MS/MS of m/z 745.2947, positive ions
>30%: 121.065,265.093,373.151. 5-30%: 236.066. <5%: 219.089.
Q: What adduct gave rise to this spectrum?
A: [2M+H]+
Q: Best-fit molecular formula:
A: C18H20N4O5
Q: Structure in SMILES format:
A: COc1ccc(CN2CC(C(=O)Nc3ccn(CC(=O)O)n3)CC2=O)cc1
Q: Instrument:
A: Bruker timsTOF Pro 2
Q: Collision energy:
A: 20/40/60 eV combined
Q: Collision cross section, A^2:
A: 258.0
